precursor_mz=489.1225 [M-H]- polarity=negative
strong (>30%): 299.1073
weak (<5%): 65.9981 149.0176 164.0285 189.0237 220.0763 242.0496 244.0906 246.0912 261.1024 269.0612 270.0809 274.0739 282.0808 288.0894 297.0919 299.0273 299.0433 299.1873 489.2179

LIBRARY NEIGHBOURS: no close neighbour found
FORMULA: C27H23ClN2O5
FRAGMENTS: 261.1024 C17H13N2O-
INSTRUMENT: Orbitrap ID-X
COLLISION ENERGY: NCE 45
